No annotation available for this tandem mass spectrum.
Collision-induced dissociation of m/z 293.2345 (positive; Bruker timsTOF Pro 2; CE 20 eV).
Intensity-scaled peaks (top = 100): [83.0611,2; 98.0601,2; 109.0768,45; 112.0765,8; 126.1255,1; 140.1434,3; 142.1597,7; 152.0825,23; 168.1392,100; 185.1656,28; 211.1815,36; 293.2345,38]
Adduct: [M+H]+
Formula: C16H28N4O
Smiles: CC(C)CC1CCCCN1C(=O)NC(C)c1cnn(C)c1
Name: N-[1-(1-methyl-1H-pyrazol-4-yl)ethyl]-2-(2-methylpropyl)piperidine-1-carboxamide
